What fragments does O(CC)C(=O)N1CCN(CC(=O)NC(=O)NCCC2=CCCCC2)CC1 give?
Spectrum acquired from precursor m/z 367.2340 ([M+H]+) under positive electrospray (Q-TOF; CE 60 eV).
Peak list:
- medium, 5–30 %: 125.0714, 142.0741, 98.0838, 84.0683
- tall, > 30 %: 143.0822, 99.0921, 171.1134, 97.0764
